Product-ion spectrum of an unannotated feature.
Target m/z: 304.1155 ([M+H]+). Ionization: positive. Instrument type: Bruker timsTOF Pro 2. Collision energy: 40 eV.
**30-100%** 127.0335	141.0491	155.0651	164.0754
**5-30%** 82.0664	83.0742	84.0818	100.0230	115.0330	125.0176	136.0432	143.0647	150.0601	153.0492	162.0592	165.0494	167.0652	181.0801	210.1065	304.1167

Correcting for [M+H]+, the parent compound comes out at 304.1155 - 1.0073 = 303.1082 Da.
Mass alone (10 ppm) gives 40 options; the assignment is C12H21N3O2S2, error +2.3 ppm, RDBE 4.
Interpreting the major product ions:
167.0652 C8H11N2S+, loss of C4H11NO2S
164.0754 C6H14NO2S+, loss of C6H8N2S
162.0592 C6H12NO2S+, loss of C6H10N2S
155.0651 C7H11N2S+, loss of C5H11NO2S
141.0491 C6H9N2S+, loss of C6H13NO2S
127.0335 C5H7N2S+, loss of C7H15NO2S
84.0818 C5H10N+, loss of C7H12N2O2S2
It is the C12H21N3O2S2 compound drawn as Cc1csc(N2CCCN(CCS(C)(=O)=O)CC2)n1.
